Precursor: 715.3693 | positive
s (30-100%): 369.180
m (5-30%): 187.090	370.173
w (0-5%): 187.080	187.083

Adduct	[2M+Na]+
Neutral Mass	346.1893
Formula	C19H26N2O4
Precursor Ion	C38H52N4NaO8+
Groups	carboxylic acid; amide; benzene ring
Smiles	c1(NC(=O)CC2(CC(=O)O)CCCCC2)cc(C(=O)NC)ccc1C
Instrument	Bruker timsTOF Pro 2
Collision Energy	40 eV
Ccs	272.6
